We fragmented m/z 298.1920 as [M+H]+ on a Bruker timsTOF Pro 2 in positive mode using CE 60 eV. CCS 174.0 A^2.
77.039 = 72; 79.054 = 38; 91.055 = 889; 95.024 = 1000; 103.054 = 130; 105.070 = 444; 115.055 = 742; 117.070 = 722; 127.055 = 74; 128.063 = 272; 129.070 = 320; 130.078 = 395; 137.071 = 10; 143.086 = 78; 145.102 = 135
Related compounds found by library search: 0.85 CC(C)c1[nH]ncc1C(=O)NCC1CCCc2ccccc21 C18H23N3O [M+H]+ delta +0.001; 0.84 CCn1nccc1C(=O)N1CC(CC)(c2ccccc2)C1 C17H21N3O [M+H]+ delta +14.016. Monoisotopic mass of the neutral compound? 297.1841. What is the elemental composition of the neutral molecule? C18H23N3O. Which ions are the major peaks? 117.070 C9H9+, 115.055 C9H7+, 105.070 C8H9+, 95.024 C4H3N2O+, 91.055 C7H7+. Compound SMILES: CC(C)n1cc(C(=O)NCC2CCCc3ccccc32)cn1.
